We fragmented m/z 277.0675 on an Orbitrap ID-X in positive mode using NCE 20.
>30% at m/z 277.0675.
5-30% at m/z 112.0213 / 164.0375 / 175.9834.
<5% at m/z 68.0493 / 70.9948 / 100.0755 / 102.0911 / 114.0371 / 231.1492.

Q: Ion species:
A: [M+H]+
Q: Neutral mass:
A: 276.0602
Q: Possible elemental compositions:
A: C10H16N2O3S2 (0.0 ppm), C8H10F2N6OS (-1.0 ppm), C9H18ClFO4S (+1.4 ppm), C15H10F2O3 (+1.5 ppm), C12H11F3O4 (-2.6 ppm); 23 CHNOPSFCl formulas within 5 ppm
Q: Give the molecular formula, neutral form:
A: C10H16N2O3S2
Q: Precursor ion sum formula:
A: C10H17N2O3S2+
Q: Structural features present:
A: methoxy; sulfonamide; pyrrolidine; thiazole
Q: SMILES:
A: COC1CCN(S(=O)(=O)c2sc(C)nc2C)C1
